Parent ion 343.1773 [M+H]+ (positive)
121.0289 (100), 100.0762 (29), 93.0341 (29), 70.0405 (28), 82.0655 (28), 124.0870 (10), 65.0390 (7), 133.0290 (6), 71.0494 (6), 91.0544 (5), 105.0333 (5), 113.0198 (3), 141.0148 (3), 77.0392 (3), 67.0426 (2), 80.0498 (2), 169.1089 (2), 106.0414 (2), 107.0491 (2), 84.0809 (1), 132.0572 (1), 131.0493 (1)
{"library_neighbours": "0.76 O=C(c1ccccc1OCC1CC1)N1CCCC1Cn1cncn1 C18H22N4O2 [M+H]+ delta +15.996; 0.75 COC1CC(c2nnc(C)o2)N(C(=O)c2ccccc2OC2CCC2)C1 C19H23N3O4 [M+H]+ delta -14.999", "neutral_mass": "342.1692", "candidate_formulas": "C18H22N4O3 (+2.4 ppm), C17H26O7 (+6.3 ppm), C15H26N4O3S (-7.4 ppm), C15H32ClO4P (-7.7 ppm), C16H32Cl2O3 (-8.3 ppm); 46 CHNOPSFCl formulas within 10 ppm", "formula": "C18H22N4O3", "diagnostic_ions": "105.0333 = benzoyl; 77.0392 = phenyl", "smiles": "O=C(c1ccccc1OCC1CC1)N1CCC(O)(Cn2ccnn2)C1", "name": "1-[2-(cyclopropylmethoxy)benzoyl]-3-[(1H-1,2,3-triazol-1-yl)methyl]pyrrolidin-3-ol", "instrument": "Bruker timsTOF Pro 2", "collision_energy": "60 eV", "ccs": "178.7"}
